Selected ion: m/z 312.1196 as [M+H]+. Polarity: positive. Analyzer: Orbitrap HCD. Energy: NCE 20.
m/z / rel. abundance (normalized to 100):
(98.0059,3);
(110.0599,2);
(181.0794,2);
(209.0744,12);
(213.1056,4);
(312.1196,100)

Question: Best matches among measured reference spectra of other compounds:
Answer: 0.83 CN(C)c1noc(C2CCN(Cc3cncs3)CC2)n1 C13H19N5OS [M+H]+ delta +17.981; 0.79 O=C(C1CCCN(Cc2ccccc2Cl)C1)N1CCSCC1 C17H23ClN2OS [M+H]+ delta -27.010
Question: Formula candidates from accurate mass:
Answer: C14H21N3OS2 (-0.9 ppm), C14H13N7O2 (-2.4 ppm), C16H16F3NO2 (-3.2 ppm); 21 CHNOPSFCl formulas within 5 ppm
Question: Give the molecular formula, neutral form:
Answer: C14H21N3OS2
Question: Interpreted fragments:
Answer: 213.1056 C10H17N2OS+, 209.0744 C10H13N2OS+, 98.0059 C4H4NS+
Question: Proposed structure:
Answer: C1C(C(=O)N2CCSCC2)CCCN1Cc1cncs1
